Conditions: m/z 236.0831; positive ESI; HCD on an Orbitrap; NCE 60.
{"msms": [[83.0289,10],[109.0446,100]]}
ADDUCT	[M+H]+
CANDIDATE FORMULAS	C11H10FN3O2 (+0.5 ppm), C13H14ClNO (-2.4 ppm), C8H14ClF4N (+3.1 ppm), C8H11F2N3O3 (-4.4 ppm); 7 CHNOPSFCl formulas within 5 ppm
FORMULA	C11H10FN3O2
DIAGNOSTIC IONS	109.0446 = fluorobenzyl
RDBE	8
GROUPS	carboxylic acid; benzene ring; aryl fluoride
SMILES	Cc1c(C(=O)O)nnn1Cc1ccc(F)cc1
NAME	1-(4-fluorobenzyl)-5-methyl-1H-1,2,3-triazole-4-carboxylic acid
